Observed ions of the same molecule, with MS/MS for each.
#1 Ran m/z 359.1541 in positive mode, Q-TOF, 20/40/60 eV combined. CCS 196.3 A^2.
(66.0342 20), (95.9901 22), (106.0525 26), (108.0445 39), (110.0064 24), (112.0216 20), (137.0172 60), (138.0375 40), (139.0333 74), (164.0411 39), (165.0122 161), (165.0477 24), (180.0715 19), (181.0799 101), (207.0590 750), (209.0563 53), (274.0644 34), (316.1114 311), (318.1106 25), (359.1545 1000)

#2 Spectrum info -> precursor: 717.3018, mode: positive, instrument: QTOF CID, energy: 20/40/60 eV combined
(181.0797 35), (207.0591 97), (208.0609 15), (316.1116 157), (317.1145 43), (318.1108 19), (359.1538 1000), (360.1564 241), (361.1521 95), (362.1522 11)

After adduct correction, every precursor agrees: 358.1468 from 359.1541 as [M+H]+, 358.1473 from 717.3018 as [2M+H]+.
Predicted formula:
C18H22N4O2S
What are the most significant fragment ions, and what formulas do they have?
from the [M+H]+ precursor, 316.1114 C16H18N3O2S+, 207.0590 C10H11N2OS+, 181.0799 C9H13N2S+, 165.0122 C7H5N2OS+, 139.0333 C6H7N2S+
Molecular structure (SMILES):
Cn1nc(C(C)C)c2cc(C(=O)Nc3ccc(OCCN)cc3)sc21
